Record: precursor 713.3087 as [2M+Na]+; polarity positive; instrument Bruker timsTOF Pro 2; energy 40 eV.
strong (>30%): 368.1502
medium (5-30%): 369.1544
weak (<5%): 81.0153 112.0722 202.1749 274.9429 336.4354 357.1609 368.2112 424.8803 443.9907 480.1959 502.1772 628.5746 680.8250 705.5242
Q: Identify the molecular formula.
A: C17H20FN5O2
Q: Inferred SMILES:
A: Cc1c(NC(=O)NCCC2CNC(=O)C2)cnn1-c1ccc(F)cc1
